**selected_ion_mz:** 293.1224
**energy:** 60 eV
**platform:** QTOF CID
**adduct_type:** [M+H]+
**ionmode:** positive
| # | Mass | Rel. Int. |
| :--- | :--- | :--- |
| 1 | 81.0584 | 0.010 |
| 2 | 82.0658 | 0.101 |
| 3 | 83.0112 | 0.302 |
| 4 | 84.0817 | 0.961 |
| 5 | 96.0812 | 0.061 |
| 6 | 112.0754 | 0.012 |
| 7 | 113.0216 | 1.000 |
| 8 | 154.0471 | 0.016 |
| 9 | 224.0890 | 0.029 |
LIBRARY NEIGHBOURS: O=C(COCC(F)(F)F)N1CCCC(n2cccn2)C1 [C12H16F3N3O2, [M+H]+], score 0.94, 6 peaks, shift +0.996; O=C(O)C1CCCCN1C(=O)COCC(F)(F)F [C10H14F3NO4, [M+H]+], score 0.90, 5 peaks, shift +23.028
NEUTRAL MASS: 292.1147
FORMULA: C11H15F3N4O2
FRAGMENTS: 113.0216 C3H4F3O+; 84.0817 C5H10N+; 83.0112 C2H2F3+
SMILES: c1cn(CC2CCCN2C(=O)COCC(F)(F)F)nn1
